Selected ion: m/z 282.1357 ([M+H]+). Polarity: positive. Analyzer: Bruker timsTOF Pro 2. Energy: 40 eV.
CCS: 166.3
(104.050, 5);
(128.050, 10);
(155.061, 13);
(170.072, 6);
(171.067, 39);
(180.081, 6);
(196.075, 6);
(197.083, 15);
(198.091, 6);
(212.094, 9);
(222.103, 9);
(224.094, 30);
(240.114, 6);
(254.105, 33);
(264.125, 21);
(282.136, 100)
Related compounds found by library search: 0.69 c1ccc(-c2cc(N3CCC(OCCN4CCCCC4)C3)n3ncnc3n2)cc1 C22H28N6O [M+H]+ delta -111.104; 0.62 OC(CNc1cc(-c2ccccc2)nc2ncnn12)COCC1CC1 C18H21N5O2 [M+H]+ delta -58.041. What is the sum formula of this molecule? C15H15N5O. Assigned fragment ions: 264.125 C15H14N5+; 254.105 C13H12N5O+; 224.094 C12H10N5+; 212.094 C11H10N5+; 197.083 C11H9N4+; 171.067 C9H7N4+. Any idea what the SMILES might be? OC1CCN(c2cc(-c3ccccc3)nc3ncnn23)C1.
